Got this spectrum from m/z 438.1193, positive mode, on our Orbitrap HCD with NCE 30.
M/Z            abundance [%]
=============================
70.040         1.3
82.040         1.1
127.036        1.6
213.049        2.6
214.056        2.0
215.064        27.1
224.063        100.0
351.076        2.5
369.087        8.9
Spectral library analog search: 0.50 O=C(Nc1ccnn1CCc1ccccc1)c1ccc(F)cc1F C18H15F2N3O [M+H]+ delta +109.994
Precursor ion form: [M+H]+
Formula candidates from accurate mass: C12H21F6NO9 (-0.1 ppm), C22H17F2N5OS (-0.4 ppm), C25H16FN5S (+2.2 ppm), C21H21F2NO5S (+2.7 ppm), C12H27N3O10S2 (-4.0 ppm); 120 CHNOPSFCl formulas within 5 ppm
What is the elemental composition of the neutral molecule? C22H17F2N5OS
Note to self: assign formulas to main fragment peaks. 369.087 C20H15F2N2OS+, 224.063 C10H8F2N3O+, 215.064 C12H11N2S+
Putative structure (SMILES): CC(c1nc(-c2ccc(C#N)cc2)cs1)C(O)(Cn1cncn1)c1ccc(F)cc1F
What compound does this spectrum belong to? Ravuconazole
